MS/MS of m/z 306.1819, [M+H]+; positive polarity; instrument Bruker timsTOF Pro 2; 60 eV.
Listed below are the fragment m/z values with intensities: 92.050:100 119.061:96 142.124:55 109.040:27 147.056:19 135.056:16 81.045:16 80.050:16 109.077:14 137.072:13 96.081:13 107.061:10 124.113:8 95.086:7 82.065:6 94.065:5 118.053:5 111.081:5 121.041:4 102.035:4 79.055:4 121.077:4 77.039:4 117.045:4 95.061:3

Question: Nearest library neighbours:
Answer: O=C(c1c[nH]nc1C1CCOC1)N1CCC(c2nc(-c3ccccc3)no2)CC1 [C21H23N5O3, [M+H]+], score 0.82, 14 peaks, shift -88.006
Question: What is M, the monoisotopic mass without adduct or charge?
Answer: 305.1739
Question: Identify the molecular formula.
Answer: C16H23N3O3
Question: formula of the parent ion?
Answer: C16H24N3O3+
Question: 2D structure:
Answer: O=C(c1c[nH]nc1C1CCOC1)N1CCC2OCCCC2C1
Question: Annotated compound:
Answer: 4-{octahydro-2H-pyrano[3,2-c]pyridine-6-carbonyl}-3-(oxolan-3-yl)-1H-pyrazole
